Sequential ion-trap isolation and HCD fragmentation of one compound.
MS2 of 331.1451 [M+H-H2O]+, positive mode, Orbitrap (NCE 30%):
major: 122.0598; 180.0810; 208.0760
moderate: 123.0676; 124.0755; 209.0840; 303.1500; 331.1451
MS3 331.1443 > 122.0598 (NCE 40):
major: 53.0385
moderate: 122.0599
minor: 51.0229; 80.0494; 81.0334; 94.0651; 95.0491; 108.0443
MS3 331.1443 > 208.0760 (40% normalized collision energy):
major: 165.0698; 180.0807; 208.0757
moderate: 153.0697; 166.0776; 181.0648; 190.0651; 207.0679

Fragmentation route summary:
C21H19N2O2+ -(C14H11NO)-> C7H8NO+
C21H19N2O2+ -(C7H9NO)-> C14H10NO+
{"formula": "C21H20N2O3", "smiles": "CC(=NNC(=O)C(O)(c1ccccc1)c1ccccc1)c1ccc(C)o1"}
